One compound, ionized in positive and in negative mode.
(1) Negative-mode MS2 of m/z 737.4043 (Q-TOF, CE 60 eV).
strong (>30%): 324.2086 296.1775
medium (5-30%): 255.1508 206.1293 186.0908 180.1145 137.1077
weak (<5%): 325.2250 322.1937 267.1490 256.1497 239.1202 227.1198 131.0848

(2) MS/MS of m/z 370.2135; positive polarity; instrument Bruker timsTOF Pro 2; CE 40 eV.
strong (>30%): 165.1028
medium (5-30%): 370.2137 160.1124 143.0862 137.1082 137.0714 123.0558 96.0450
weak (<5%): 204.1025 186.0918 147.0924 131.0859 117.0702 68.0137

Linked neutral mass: 369.2058 from 737.4043 as [2M-H]-, 369.2062 from 370.2135 as [M+H]+
formula: C21H27N3O3
fragments: from the [M+H]+ precursor, 165.1028 C9H13N2O+; 143.0862 C11H11+; 137.0714 C7H9N2O+; 123.0558 C6H7N2O+; 96.0450 C5H6NO+
smiles: CCn1cc(C(=O)N2CCC(C(=O)O)(c3ccccc3)CC2)c(C(C)C)n1
